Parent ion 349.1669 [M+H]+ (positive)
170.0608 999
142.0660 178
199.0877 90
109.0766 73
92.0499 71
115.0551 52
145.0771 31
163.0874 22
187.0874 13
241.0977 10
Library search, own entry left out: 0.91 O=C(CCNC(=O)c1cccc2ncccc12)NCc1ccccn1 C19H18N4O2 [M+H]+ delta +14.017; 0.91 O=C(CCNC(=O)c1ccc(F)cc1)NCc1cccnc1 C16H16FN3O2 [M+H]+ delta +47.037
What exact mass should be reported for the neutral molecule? 348.1586
Elemental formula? C20H20N4O2
2D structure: c12ccc(C(=O)NCCC(=O)NCc3ccccn3)cc1ccc(C)n2
State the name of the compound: 3-[(2-methylquinolin-6-yl)formamido]-N-[(pyridin-2-yl)methyl]propanamide
Instrument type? Bruker timsTOF Pro 2
Which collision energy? 40 eV
CCS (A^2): 187.0
